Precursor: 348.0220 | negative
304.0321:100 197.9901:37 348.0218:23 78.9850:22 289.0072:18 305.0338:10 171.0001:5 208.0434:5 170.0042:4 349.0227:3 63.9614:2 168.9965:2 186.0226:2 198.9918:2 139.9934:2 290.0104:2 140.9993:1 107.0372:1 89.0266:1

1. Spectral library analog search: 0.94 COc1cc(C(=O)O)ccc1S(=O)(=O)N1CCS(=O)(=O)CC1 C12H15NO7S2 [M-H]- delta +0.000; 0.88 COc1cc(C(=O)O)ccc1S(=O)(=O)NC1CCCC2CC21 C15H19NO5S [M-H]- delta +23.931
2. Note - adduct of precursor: [M-H]-
3. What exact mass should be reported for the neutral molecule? 349.0290
4. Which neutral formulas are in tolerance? C12H15NO7S2 (+0.8 ppm), C9H13ClN7O2PS (+4.4 ppm), C7H11Cl2F2N7O3 (+7.0 ppm); 119 CHNOPSFCl formulas within 10 ppm
5. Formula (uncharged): C12H15NO7S2
6. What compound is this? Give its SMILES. COc1cc(C(=O)O)ccc1S(=O)(=O)NC1CCS(=O)(=O)C1
7. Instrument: Bruker timsTOF Pro 2
8. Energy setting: stepped 20/40/60 eV
9. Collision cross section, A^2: 196.4
